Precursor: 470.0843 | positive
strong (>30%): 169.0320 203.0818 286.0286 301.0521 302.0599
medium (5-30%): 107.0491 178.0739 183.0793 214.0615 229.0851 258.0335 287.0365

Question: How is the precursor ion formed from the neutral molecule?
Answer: [M+H]+
Question: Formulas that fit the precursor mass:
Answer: C22H19N3O5S2 (+0.9 ppm), C23H15N7OS2 (-2.0 ppm), C20H16ClF4N5S (+4.1 ppm); 192 CHNOPSFCl formulas within 5 ppm
Question: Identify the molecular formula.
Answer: C22H19N3O5S2
Question: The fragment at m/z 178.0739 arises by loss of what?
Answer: C13H10NO3S2
Question: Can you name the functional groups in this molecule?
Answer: sulfone; methoxy; nitrile; benzene ring; thiophene; imidazole
Question: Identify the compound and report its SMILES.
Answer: COc1cc2ncn(-c3cc(OCc4ccccc4S(C)(=O)=O)c(C#N)s3)c2cc1OC
Question: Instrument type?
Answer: Orbitrap ID-X
Question: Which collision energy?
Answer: NCE 60
